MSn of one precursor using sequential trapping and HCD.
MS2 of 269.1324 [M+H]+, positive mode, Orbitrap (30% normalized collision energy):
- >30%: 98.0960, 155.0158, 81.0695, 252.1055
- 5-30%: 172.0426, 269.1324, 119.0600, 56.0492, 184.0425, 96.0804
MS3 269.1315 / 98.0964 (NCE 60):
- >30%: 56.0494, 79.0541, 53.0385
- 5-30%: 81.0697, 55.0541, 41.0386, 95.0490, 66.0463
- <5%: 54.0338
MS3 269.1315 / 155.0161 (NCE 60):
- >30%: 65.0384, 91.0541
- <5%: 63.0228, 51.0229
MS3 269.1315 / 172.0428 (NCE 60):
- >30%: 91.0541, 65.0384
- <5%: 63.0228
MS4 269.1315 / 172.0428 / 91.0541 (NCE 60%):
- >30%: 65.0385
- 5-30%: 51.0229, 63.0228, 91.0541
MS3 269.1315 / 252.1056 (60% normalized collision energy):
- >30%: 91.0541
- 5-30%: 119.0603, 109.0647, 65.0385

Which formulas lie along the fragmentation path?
C13H21N2O2S+, minus C7H9NO2S gives C6H12N+
C13H21N2O2S+, minus C6H14N2 gives C7H7O2S+
C13H21N2O2S+, minus C6H11N gives C7H10NO2S+, minus H3NO2S gives C7H7+
C13H21N2O2S+, minus H3N gives C13H18NO2S+
Q: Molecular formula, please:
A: C13H20N2O2S
Q: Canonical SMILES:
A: C1(NS(=O)(=O)c2ccc(C)cc2)CCCCC1N
